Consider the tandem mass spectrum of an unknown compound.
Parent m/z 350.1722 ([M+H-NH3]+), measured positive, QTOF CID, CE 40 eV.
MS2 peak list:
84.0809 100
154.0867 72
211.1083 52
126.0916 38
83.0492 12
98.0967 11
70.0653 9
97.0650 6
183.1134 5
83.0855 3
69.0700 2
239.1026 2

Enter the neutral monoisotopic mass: 366.1903. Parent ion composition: C17H24N3O5+. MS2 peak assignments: 211.1083 C10H15N2O3+, 154.0867 C8H12NO2+, 84.0809 C5H10N+. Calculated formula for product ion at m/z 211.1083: C10H15N2O3+. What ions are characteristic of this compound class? 84.0809 = tetrahydropyridinium (piperidine type). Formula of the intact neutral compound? C17H26N4O5. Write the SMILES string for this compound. CCC1(CC)C(=O)N(C)C(=O)N(CC(=O)N2CCCCC2C(N)=O)C1=O.
